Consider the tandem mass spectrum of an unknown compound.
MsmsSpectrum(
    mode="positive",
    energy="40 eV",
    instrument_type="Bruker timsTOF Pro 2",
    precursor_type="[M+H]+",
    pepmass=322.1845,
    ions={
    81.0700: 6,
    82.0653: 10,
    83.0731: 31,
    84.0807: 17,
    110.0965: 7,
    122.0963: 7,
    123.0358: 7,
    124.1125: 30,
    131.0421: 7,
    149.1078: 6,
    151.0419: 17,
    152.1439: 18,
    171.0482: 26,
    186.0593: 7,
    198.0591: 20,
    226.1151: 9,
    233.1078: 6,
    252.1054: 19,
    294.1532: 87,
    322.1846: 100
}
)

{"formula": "C16H21F2N5", "smiles": "C1(CC2CCC2)CCCCN1c1ccc2nnc(C(F)F)n2n1"}
